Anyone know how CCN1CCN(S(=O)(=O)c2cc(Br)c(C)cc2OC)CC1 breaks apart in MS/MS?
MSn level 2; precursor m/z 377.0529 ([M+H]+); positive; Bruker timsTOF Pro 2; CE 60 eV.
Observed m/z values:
70.065; 7 C4H8N+,
71.073; 4 C4H9N+,
72.081; 100 C4H10N+,
84.081; 5 C5H10N+,
99.092; 30 C5H11N2+,
113.108; 4 C6H13N2+,
168.966; 3 C7H6Br+
